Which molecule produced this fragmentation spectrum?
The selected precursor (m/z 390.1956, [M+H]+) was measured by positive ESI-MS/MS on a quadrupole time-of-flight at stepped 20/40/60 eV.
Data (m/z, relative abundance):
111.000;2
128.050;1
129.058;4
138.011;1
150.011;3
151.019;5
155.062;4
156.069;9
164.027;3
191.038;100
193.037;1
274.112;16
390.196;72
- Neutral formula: C21H28ClN3O2
- Substructure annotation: tertiary amine, benzene ring, piperidine, pyrazole, aryl chloride
- Putative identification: 1-{[1-(4-chlorophenyl)-1H-pyrazol-3-yl]methyl}-4-[(oxan-2-yl)methoxy]piperidine
- Can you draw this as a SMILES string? Clc1ccc(-n2ccc(CN3CCC(OCC4CCCCO4)CC3)n2)cc1
